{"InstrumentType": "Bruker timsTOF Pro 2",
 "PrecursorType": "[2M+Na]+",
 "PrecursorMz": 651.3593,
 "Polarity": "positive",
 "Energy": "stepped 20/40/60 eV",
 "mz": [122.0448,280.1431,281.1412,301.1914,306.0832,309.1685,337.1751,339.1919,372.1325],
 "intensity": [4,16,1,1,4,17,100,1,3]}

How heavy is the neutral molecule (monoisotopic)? 314.1855. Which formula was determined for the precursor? C32H44N12NaO2+. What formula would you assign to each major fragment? 337.1751 C16H22N6NaO+; 122.0448 C2H5N5Na+. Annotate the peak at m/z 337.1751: C16H22N6NaO+. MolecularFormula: C16H22N6O. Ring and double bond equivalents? 9. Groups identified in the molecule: urea, benzene ring, pyrrolidine. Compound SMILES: Cc1cccc(C)c1C1CCCN1C(=O)NCc1nnn(C)n1.
